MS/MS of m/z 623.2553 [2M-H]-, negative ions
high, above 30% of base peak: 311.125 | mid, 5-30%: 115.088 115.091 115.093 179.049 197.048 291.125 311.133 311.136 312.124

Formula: C12H22F2N2O3S
Groups: amide, sulfonamide
Smiles: CCNC(=O)C(C)NS(=O)(=O)CC1CCCCC1(F)F
Instrument: Bruker timsTOF Pro 2
Collision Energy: stepped 20/40/60 eV
